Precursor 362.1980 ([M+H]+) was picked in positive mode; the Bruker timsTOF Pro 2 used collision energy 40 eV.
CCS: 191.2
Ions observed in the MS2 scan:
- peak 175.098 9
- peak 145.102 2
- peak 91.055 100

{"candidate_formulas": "C15H28ClF4N3 (-0.2 ppm), C18H32FNOS2 (-0.6 ppm), C21H23N5O (+1.3 ppm), C11H29F2N7S2 (+3.7 ppm), C10H29Cl2N9O (+9.7 ppm); 43 CHNOPSFCl formulas within 10 ppm", "formula": "C21H23N5O", "fragments": "175.098 C9H11N4+; 91.055 C7H7+", "rdbe": "13", "groups": "urea, benzene ring", "name": "1-(1-benzyl-1H-1,2,4-triazol-3-yl)-3-[(1-phenylcyclobutyl)methyl]urea", "smiles": "O=C(NCC1(c2ccccc2)CCC1)Nc1ncn(Cc2ccccc2)n1"}
